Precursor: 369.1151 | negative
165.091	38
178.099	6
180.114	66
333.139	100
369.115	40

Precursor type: [M+Cl]-
Monoisotopic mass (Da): 334.1463
Formula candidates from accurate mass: C16H22N4O2S (-1.9 ppm), C8H24ClFN8OS (-2.8 ppm), C16H19F5N2 (-3.4 ppm), C12H25ClF2N2O4 (-4.2 ppm); 27 CHNOPSFCl formulas within 5 ppm
Neutral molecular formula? C16H22N4O2S
Annotate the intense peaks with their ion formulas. 333.139 C16H21N4O2S-, 180.114 C9H14N3O-, 178.099 C9H12N3O-
Which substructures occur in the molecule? urea, thiophene, pyrazole
Structure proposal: C1(c2cc(NC(=O)NC(C)c3cccs3)n(C)n2)CCCOC1
Instrument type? Orbitrap ID-X
Collision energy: stepped or merged NCE 15/20/60
